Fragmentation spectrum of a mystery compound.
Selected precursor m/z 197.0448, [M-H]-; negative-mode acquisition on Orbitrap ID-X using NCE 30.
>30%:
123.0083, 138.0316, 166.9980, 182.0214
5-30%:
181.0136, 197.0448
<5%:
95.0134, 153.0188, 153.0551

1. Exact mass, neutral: 198.0528
2. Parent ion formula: C9H9O5-
3. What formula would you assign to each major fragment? 182.0214 C8H6O5-, 166.9980 C7H3O5-, 138.0316 C7H6O3-
4. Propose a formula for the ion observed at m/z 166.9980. C7H3O5-
5. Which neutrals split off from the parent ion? CH3 (a methyl radical) to 182.0214
6. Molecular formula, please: C9H10O5
7. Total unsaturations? 5
8. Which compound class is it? Benzenoids / Benzene and substituted derivatives
9. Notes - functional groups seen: carboxylic acid; phenol; methoxy; benzene ring
10. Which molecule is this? 2-Hydroxy-3,4-dimethoxybenzoic acid
11. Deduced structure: COc1ccc(C(=O)O)c(O)c1OC
